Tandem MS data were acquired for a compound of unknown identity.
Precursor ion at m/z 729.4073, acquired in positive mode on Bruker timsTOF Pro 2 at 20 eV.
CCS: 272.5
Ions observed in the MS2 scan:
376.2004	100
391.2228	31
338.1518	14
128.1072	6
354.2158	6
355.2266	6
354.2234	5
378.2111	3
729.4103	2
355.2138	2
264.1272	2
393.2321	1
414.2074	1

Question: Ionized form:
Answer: [2M+Na]+
Question: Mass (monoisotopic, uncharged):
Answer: 353.2103
Question: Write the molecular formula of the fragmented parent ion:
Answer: C42H54N6NaO4+
Question: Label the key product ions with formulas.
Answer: 376.2004 C21H27N3NaO2+; 128.1072 C7H14NO+
Question: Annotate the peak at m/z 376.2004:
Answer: C21H27N3NaO2+
Question: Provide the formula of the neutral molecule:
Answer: C21H27N3O2
Question: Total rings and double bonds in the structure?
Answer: 10
Question: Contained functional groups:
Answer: amide, benzene ring, pyrazole
Question: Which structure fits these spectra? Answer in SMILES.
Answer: CC(C)n1cc(C2OCCC2C(=O)N2CCCc3ccccc3C2)cn1
